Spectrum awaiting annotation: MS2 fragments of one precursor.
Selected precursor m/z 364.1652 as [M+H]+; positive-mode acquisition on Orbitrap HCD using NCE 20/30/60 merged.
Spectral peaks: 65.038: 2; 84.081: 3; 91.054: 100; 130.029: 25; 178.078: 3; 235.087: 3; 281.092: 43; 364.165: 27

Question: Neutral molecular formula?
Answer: C21H21N3O3
Question: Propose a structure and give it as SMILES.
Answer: CN(C(=O)c1nn(Cc2ccccc2)c(=O)c2ccccc12)C1CCOC1
